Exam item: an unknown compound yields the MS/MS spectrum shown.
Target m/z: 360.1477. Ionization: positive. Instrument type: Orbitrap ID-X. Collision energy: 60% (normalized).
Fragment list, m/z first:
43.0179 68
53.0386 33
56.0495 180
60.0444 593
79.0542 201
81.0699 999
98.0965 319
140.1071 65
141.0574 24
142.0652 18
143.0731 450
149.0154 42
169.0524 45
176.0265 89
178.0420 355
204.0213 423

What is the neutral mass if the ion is [M+H]+? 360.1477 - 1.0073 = 359.1404 Da.
Elemental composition C19H22ClN3O2 (+1.0 ppm, RDBE 10), picked from 32 formulas within 5 ppm.
Main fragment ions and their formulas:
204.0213 C11H7ClNO+, loss of C8H16N2O
178.0420 C10H9ClN+, loss of C9H14N2O2
143.0731 C10H9N+, loss of C9H14ClN2O2
81.0699 C6H9+, loss of C13H14ClN3O2
60.0444 C2H6NO+, loss of C17H17ClN2O
Cleavage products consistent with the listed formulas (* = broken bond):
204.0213 *C(=O)c1cc(-c2ccc(Cl)cc2)c[nH]1
178.0420 *c1cc(-c2ccc(Cl)cc2)c[nH]1
143.0731 *c1ccc(-c2c[nH]c(*)c2)cc1
81.0699 *C1CCC(*)CC1
Solution: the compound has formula C19H22ClN3O2 and SMILES CC(=O)NC1CCC(NC(=O)c2cc(-c3ccc(Cl)cc3)c[nH]2)CC1.
